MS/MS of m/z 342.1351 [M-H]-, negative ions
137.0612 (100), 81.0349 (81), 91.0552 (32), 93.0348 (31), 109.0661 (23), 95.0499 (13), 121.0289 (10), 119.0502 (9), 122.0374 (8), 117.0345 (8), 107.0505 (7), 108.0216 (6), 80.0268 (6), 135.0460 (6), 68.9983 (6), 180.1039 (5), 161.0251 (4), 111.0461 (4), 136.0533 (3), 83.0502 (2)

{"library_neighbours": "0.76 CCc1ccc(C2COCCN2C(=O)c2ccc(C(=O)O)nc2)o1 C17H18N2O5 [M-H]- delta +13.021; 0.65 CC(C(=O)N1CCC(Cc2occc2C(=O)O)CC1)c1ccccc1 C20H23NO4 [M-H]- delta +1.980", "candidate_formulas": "C10H23FN5O5P (+0.9 ppm), C19H21NO5 (+1.2 ppm), C12H26NO8P (+8.1 ppm), C15H22F5NS (+8.9 ppm); 54 CHNOPSFCl formulas within 10 ppm", "formula": "C19H21NO5", "rdbe": "10", "smiles": "CCc1ccc(C2COCCN2C(=O)Cc2cccc(C(=O)O)c2)o1", "instrument": "Bruker timsTOF Pro 2", "collision_energy": "40 eV", "ccs": "187.1"}
